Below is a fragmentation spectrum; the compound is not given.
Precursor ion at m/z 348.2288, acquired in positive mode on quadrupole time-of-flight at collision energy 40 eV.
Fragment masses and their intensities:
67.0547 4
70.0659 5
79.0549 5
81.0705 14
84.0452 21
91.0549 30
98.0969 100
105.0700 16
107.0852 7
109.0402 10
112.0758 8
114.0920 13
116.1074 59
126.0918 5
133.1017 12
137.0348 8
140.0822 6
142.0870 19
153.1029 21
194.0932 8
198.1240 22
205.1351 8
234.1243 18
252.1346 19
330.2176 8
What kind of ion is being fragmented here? [M+H]+. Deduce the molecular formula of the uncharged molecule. C19H29N3O3. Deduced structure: N1(C(=O)Cc2noc(C3CC3C3CCCCC3)n2)CC(C)OC(C)C1. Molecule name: 2-[5-(2-cyclohexylcyclopropyl)-1,2,4-oxadiazol-3-yl]-1-(2,6-dimethylmorpholin-4-yl)ethan-1-one.
